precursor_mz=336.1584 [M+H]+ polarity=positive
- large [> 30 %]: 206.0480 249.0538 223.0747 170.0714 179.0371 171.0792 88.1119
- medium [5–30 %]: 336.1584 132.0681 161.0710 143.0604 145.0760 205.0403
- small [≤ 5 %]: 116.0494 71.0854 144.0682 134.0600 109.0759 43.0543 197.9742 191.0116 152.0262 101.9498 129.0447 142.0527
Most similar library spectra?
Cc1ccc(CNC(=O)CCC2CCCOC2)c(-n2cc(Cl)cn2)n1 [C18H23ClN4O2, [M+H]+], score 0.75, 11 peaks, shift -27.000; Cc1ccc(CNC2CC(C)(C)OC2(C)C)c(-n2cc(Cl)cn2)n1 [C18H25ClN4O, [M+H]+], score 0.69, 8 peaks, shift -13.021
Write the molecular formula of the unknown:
C16H22ClN5O
Translate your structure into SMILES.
Cc1ccc(CNC(=O)NCC(C)(C)C)c(-n2cc(Cl)cn2)n1
Which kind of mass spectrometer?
Orbitrap ID-X
Which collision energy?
merged NCE 15/20/30/60
